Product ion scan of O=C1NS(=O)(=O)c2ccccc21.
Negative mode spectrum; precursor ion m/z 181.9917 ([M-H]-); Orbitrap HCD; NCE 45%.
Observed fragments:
41.9981 : 1.00 CNO- / 61.9701 : 0.06 NOS- / 105.9601 : 0.08 CNO3S- / 181.9915 : 0.28 C7H4NO3S-
